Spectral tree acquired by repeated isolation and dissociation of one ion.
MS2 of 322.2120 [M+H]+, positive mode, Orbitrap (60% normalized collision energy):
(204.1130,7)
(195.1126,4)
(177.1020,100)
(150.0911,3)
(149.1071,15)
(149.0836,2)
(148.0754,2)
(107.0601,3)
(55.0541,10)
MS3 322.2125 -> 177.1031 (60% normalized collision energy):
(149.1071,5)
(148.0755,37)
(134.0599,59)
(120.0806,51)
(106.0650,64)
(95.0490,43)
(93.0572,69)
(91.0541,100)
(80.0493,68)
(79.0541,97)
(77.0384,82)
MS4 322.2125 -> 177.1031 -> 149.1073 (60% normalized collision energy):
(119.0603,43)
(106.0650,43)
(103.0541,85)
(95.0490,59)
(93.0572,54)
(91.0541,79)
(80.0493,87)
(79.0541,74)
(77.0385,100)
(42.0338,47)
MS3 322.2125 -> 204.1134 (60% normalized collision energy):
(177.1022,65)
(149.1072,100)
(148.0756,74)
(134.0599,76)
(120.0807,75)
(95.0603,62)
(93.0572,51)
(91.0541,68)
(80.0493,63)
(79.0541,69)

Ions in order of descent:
C17H28N3O3+ -(C7H15NO2)-> C10H13N2O+ -(CO)-> C9H13N2+
C17H28N3O3+ -(C6H14O2)-> C11H14N3O+
1. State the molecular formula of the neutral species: C17H27N3O3
2. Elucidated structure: CCC(C)C(CO)NC(=O)Cn1nc2c(cc1=O)CCCCC2
